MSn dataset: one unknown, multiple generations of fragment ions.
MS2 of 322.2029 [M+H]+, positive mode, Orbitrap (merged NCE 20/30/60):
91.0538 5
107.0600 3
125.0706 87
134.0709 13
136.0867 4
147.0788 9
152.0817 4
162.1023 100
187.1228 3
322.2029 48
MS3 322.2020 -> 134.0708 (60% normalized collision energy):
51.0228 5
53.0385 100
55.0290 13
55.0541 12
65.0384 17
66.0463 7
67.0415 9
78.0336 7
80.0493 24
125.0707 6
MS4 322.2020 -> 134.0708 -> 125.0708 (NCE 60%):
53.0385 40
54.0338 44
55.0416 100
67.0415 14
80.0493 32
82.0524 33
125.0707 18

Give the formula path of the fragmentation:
C19H24N5+ -(C12H16N2)-> C7H8N3+
Q: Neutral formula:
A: C19H23N5
Q: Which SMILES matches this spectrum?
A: CCc1cnc(N2CC(n3c(C(C)C)nc4ccccc43)C2)nc1
